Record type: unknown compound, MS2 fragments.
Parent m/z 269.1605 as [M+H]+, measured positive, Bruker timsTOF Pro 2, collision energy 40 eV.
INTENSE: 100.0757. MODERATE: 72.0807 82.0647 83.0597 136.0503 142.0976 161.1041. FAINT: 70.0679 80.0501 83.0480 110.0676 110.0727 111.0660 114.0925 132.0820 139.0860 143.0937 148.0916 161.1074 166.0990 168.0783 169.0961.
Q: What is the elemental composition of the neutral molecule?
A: C12H20N4O3
Q: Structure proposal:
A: COCCn1cc(NC(=O)C2NCCOC2C)cn1
Q: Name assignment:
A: (2R,3S)-N-[1-(2-methoxyethyl)-1H-pyrazol-4-yl]-2-methylmorpholine-3-carboxamide
